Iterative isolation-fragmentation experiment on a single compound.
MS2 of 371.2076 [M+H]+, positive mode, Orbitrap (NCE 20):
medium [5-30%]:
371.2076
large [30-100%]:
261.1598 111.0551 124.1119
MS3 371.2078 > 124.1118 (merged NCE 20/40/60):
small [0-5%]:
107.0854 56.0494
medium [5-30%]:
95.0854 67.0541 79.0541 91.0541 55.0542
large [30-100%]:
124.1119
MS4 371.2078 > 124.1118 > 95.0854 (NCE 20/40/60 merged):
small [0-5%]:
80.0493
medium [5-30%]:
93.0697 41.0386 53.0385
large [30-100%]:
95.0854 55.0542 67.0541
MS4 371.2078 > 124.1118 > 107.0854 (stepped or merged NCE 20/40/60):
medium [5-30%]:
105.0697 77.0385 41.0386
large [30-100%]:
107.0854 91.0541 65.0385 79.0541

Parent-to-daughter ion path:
C20H27N4O3+ -(C12H13N3O3)-> C8H14N+ -(CH3N)-> C7H11+
C20H27N4O3+ -(C12H13N3O3)-> C8H14N+ -(H3N)-> C8H11+
Formula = C20H26N4O3
Smiles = Cc1cnc(OCC23CCCC2CN(C(=O)Cc2c(C)noc2C)C3)nc1
